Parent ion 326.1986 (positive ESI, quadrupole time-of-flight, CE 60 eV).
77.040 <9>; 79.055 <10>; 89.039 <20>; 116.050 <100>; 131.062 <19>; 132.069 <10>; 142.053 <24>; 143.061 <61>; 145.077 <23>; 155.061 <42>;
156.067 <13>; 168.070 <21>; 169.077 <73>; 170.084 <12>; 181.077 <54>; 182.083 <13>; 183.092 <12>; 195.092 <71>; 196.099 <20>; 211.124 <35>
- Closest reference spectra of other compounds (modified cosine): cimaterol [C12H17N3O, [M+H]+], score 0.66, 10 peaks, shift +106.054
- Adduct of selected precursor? [M+H]+
- exact_mass_neutral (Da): 325.1903
- Anyone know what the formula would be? C18H23N5O
- Best-matching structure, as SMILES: Cc1nc(C)n(CC2CCCN(c3ccc(C#N)cc3CO)C2)n1
